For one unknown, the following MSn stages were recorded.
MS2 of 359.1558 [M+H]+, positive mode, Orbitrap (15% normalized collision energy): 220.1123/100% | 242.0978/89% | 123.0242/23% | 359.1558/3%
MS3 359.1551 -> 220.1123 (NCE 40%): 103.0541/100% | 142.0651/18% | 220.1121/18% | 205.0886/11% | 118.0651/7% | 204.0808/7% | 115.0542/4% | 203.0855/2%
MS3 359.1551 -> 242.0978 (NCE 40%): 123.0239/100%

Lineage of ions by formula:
C23H20FN2O+ -(C7H6FNO)-> C16H14N+
C23H20FN2O+ -(C8H7N)-> C15H13FNO+
Q: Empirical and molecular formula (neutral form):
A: C23H19FN2O
Q: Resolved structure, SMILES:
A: O=C(NCC(c1ccccc1)c1c[nH]c2ccccc12)c1ccc(F)cc1
Q: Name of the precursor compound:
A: 4-fluoro-N-[2-(1H-indol-3-yl)-2-phenylethyl]benzamide
